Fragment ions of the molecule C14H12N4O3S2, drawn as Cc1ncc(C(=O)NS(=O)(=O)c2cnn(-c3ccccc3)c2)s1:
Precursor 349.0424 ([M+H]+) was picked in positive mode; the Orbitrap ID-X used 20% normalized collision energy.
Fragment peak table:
Mid (5 to 30%): 125.017 [C5H5N2S+] 349.042 [C14H13N4O3S2+] | High (over 30%): 145.076 [C9H9N2+] 222.984
